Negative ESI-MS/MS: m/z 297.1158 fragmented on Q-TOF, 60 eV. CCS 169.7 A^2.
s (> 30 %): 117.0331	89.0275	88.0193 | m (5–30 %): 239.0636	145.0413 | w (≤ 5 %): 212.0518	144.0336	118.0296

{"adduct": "[M-H]-", "formula": "C16H15FN4O", "groups": "amide; benzene ring; aryl fluoride", "name": "N-ethyl-N-[(3-fluorophenyl)methyl]-1H-1,2,3-benzotriazole-7-carboxamide", "smiles": "CCN(Cc1cccc(F)c1)C(=O)c1cccc2nn[nH]c12"}
